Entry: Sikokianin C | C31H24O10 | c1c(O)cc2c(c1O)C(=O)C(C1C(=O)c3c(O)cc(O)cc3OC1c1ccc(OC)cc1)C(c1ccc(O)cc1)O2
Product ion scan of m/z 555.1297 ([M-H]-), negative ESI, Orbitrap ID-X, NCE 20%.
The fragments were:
large [30-100%]:
125.024 [C6H5O3-]
medium [5-30%]:
555.128 [C31H23O10-],429.096 [C25H17O7-],151.003 [C7H3O4-]
small [0-5%]:
385.106 [C24H17O5-],325.069 [C18H13O6-],311.055 [C17H11O6-],229.049 [C13H9O4-]
